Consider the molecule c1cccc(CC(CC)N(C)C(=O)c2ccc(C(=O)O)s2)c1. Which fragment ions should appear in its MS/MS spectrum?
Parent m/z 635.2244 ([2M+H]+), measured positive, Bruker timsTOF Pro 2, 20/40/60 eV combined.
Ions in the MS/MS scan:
+++ (> 30 %)	318.1168 [C17H20NO3S+]	91.0539 [C7H7+]	186.0223 [C7H8NO3S+]
++ (5–30 %)	133.1012 [C10H13+]
+ (≤ 5 %)	154.9780 [C6H3O3S+]
